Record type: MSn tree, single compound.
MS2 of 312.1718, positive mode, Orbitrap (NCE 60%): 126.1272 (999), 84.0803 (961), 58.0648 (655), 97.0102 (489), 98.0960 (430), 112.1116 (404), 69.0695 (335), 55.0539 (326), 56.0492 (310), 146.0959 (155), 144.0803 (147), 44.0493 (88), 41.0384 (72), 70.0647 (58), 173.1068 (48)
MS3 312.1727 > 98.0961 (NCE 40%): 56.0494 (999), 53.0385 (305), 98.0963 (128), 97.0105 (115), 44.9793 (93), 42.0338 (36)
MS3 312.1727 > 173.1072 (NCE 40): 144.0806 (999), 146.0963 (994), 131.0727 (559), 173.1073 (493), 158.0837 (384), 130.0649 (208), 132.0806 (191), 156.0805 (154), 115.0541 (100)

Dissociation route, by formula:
C17H27ClNO2+ -(C11H15ClO2)-> C6H12N+
ADDUCT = [M+H]+
FORMULA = C17H26ClNO2
SMILES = Cc1cc(Cl)ccc1OCCOCCN1CCC(C)CC1
